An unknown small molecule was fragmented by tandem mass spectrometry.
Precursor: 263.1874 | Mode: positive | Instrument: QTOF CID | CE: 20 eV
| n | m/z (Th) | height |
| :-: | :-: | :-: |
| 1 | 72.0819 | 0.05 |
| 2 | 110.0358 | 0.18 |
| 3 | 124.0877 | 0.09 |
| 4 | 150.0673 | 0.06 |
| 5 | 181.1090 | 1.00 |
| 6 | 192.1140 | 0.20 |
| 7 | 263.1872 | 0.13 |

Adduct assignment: [M+H]+
Base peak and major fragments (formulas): 192.1140 C10H14N3O+; 181.1090 C8H13N4O+; 150.0673 C7H8N3O+; 124.0877 C6H10N3+; 110.0358 C4H4N3O+
Which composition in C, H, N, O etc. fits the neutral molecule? C14H22N4O
Proposed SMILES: C=CCN(C)C(=O)Nc1ccnn1C1CCCCC1
